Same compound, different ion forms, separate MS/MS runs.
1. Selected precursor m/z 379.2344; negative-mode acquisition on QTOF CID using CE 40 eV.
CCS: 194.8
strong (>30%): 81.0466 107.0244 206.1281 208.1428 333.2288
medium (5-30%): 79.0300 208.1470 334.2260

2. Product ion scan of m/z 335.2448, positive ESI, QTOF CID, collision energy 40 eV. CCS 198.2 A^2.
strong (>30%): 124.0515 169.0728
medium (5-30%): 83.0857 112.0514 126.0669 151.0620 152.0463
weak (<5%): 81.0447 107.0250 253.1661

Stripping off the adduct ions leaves 334.2362 from 379.2344 as [M+HCOO]-; 334.2375 from 335.2448 as [M+H]+.
FORMULA	C18H30N4O2
FRAGMENTS	from the [M+H]+ precursor, 169.0728 C6H9N4O2+, 152.0463 C6H6N3O2+, 124.0515 C5H6N3O+, 112.0514 C4H6N3O+, 83.0857 C6H11+
SMILES	CC(NC(=O)c1cnn(CC(=O)NC2CCCCC2)c1)C(C)(C)C
